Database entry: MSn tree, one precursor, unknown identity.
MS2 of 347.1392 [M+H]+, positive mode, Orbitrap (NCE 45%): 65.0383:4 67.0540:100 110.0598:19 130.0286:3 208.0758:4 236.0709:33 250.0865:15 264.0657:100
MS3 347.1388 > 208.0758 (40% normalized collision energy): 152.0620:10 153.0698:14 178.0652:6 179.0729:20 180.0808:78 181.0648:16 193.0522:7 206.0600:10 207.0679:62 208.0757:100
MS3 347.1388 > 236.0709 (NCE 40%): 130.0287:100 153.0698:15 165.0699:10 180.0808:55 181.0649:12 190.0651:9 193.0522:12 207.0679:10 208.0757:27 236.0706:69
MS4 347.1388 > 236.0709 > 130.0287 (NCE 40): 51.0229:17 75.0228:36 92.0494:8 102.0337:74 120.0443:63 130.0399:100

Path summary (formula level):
C21H19N2O3+ -(C7H9NO2)-> C14H10NO+
C21H19N2O3+ -(C6H9NO)-> C15H10NO2+ -(C7H6O)-> C8H4NO+
Formula: C21H18N2O3
Smiles: Cc1cc(N2C(=O)c3ccccc3C2=O)ccc1C(=O)N1CC=CCC1
